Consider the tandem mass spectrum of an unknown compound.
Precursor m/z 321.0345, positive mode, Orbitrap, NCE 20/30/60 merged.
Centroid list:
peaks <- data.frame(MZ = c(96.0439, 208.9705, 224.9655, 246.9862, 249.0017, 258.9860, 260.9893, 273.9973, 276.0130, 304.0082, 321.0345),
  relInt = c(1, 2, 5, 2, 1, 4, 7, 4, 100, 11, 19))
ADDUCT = [M+H]+
NEUTRAL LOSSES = H3N (ammonia) to 304.0082; CH3NO (formamide (or NH3 + CO)) to 276.0130
FORMULA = C13H13BrN4O
NAME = 1-(6-bromoquinazolin-2-yl)pyrrolidine-2-carboxamide
SMILES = NC(=O)C1CCCN1c1ncc2cc(Br)ccc2n1
